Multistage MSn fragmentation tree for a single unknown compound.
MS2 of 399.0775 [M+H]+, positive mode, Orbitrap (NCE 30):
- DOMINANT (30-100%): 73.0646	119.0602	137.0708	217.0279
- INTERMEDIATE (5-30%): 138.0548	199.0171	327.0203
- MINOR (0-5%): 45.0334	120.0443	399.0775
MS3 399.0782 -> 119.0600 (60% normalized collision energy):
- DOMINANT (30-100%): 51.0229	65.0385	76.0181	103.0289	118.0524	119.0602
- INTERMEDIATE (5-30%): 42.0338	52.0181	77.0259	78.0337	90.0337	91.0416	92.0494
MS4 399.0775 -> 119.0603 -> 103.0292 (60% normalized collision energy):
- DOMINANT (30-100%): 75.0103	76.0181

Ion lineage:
C17H20ClN2O5S+ -(C10H13ClO5S)-> C7H7N2+ -(CH4)-> C6H3N2+
Give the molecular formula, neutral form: C17H19ClN2O5S
Give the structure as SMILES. COCC(C)Oc1ccc(Cl)cc1S(=O)(=O)NC(=O)c1ccnc(C)c1
